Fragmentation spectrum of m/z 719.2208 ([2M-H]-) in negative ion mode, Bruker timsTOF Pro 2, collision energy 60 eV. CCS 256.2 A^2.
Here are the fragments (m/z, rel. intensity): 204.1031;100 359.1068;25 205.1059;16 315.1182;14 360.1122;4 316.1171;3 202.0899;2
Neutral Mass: 360.1144
Precursor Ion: C36H39N4O8S2-
Fragments: 359.1068 C18H19N2O4S-, 204.1031 C12H14NO2-
Formula: C18H20N2O4S
Rdbe: 10
Groups: carboxylic acid, amide, benzene ring, piperidine, thiazole
Smiles: Cc1nc(COc2cccc(C(=O)N3CCCC(C(=O)O)C3)c2)cs1
Name: 1-{3-[(2-methyl-1,3-thiazol-4-yl)methoxy]benzoyl}piperidine-3-carboxylic acid
